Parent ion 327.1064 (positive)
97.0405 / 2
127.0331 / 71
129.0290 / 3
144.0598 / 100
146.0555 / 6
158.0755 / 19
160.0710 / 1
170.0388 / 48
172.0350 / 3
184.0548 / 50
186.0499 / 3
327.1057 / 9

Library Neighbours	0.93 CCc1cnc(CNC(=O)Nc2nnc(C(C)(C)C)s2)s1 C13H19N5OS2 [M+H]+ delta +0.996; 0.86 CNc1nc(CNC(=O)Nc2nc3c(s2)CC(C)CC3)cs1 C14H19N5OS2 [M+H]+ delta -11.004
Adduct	[M+H]+
Neutral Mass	326.0984
Candidate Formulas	C12H24ClN2O2PS (+2.0 ppm), C12H18N6OS2 (+2.4 ppm), C15H22Cl2F2O (-7.5 ppm); 68 CHNOPSFCl formulas within 10 ppm
Formula	C12H18N6OS2
Smiles	CNc1nc(CNC(=O)Nc2nnc(C(C)(C)C)s2)cs1
Name	1-(5-tert-butyl-1,3,4-thiadiazol-2-yl)-3-{[2-(methylamino)-1,3-thiazol-4-yl]methyl}urea
Instrument	Bruker timsTOF Pro 2
Collision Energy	20 eV
Ccs	179.9
